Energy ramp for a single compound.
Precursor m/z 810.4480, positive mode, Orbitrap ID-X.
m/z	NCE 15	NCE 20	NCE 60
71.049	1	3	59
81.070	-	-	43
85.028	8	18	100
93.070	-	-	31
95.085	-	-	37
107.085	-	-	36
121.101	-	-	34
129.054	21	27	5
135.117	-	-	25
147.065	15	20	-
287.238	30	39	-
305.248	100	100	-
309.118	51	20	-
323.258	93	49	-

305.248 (C20H33O2+) rules the low-energy spectrum, and 85.028 (C4H5O2+) rules the high-energy one.
adduct	[M+NH4]+
formula	C38H64O17
class	Terpene glycosides
smiles	CC1OC(OC2C(CO)OC(OC3CCC4(C)C5CCC(C)(C(CO)OC6OC(CO)C(O)C(O)C6O)CC5=CCC4C3(C)C)C(O)C2O)C(O)C(O)C1O
